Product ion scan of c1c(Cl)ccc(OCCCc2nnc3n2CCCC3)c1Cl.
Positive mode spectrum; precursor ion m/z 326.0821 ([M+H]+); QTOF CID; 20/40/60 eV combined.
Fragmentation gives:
Large:
136.0874,137.0949,326.0827
Medium:
122.0717
Small:
97.0639,110.0717,150.1031,164.1185
Ion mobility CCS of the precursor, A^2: 170.6
